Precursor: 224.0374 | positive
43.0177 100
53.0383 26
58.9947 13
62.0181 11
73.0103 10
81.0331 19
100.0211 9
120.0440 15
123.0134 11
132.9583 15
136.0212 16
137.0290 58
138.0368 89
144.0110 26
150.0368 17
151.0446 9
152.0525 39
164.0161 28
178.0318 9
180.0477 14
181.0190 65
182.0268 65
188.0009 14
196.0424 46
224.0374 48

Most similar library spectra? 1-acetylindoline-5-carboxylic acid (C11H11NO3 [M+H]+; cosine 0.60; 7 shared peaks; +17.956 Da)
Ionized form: [M+H]+
Molecular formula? C10H9NO3S
Can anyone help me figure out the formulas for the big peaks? 182.0268 C8H8NO2S+, 181.0190 C8H7NO2S+, 138.0368 C7H8NS+
Canonical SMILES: Cc1ccc(-c2nc(C)c(C(=O)O)s2)o1
MS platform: Orbitrap ID-X
Which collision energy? 45% (normalized)
